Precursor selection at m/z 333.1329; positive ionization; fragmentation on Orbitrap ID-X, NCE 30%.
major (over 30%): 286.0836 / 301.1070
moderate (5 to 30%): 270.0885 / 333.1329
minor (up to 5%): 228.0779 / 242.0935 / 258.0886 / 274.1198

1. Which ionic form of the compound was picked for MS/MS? [M+H]+
2. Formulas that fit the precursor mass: C12H21FN6S2 (+0.9 ppm), C18H20O6 (-1.1 ppm), C12H21N4O5P (+2.0 ppm), C19H21FO2S (+3.0 ppm), C19H24OS2 (-3.7 ppm); 35 CHNOPSFCl formulas within 5 ppm
3. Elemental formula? C18H20O6
4. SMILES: COC(=O)c1ccc(OC)c(-c2c(OC)cc(OC)cc2OC)c1
